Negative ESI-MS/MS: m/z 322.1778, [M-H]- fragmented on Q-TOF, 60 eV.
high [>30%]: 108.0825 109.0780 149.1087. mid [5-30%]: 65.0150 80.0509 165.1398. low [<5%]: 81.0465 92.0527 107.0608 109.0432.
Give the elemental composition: C16H25N3O4
Which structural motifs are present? carboxylic acid; amide; morpholine; pyrazole
Structure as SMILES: CC(C)(C)n1nc(C(=O)N2CCOCC2C(=O)O)cc1C(C)C
Compound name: 4-[1-tert-butyl-5-(propan-2-yl)-1H-pyrazole-3-carbonyl]morpholine-3-carboxylic acid
